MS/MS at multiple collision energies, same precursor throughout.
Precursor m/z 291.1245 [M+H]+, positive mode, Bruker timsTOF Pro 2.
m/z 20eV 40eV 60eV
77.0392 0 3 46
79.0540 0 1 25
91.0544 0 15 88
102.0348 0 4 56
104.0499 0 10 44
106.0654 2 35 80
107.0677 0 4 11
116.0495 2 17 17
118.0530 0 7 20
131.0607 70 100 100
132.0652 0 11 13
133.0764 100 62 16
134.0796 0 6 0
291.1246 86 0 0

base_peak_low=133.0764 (C8H9N2+); base_peak_high=131.0607 (C8H7N2+)
FRAGMENTS	133.0764 C8H9N2+, 131.0607 C8H7N2+, 118.0530 C7H6N2+, 116.0495 C8H6N+, 106.0654 C7H8N+, 104.0499 C7H6N+, 102.0348 C7H4N+, 91.0544 C7H7+
FORMULA	C17H14N4O
SMILES	Cc1ccccc1-c1noc(CNc2cccc(C#N)c2)n1
